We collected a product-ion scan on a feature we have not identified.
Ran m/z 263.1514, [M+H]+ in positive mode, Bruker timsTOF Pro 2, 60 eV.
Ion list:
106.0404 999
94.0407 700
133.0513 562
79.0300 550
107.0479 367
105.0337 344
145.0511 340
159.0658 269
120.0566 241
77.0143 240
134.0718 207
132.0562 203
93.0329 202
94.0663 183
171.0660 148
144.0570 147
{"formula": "C13H18N4O2", "name": "5-[6-(methoxymethyl)-2,2-dimethylmorpholin-4-yl]pyrazine-2-carbonitrile", "smiles": "COCC1CN(c2cnc(C#N)cn2)CC(C)(C)O1"}
